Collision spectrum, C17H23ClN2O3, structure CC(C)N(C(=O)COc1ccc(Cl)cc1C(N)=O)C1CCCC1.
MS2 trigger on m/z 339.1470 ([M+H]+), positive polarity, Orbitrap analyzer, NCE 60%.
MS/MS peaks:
41.039 2 [C3H5+]
58.065 9 [C3H8N+]
69.070 11 [C5H9+]
72.081 2 [C4H10N+]
84.081 3 [C5H10N+]
100.075 2 [C5H10NO+]
129.010 3 [C6H6ClO+]
141.010 6 [C7H6ClO+]
151.039 5
154.989 100 [C7H4ClO2+]
157.005 3 [C7H6ClO2+]
171.992 8
184.016 10 [C8H7ClNO2+]
185.000 12
194.001 9 [C9H5ClNO2+]
212.011 5 [C9H7ClNO3+]
